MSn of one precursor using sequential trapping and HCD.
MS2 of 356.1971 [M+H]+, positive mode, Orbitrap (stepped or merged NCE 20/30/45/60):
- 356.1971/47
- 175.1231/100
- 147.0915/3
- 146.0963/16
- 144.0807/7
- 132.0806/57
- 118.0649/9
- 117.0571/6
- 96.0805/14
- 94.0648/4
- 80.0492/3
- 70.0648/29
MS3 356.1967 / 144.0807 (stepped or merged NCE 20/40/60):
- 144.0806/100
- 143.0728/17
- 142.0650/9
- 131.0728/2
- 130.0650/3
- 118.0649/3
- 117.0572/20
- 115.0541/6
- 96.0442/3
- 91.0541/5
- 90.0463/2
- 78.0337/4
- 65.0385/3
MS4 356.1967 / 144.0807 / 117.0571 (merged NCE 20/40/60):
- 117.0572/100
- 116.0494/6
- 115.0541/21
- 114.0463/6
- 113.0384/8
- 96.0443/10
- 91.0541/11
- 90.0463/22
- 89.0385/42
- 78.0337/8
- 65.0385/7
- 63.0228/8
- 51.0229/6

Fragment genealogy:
C20H26N3O3+, minus C10H16N2O3 gives C10H10N+, minus C2H3 gives C8H7N+
{"formula": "C20H25N3O3", "smiles": "COc1ccc(NC(=O)CN2CCC(c3ccccn3)CC2)cc1OC"}
